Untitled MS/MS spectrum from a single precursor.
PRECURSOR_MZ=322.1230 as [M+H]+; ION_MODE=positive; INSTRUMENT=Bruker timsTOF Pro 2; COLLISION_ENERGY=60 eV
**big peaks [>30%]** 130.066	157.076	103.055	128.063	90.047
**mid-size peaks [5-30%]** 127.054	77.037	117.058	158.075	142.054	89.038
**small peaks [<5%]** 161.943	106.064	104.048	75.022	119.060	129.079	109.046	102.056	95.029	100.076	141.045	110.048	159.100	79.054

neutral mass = 321.1147
precursor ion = C15H20N3O3S+
fragments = 157.076 C10H9N2+, 90.047 C7H6+, 89.038 C7H5+, 77.037 C6H5+, 75.022 C6H3+
diagnostic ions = 77.037 = phenyl
formula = C15H19N3O3S
rdbe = 8
groups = amide, benzene ring, pyrazole
smiles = CC(C(=O)N(C)C)S(=O)(=O)Cc1ccc(-n2cccn2)cc1
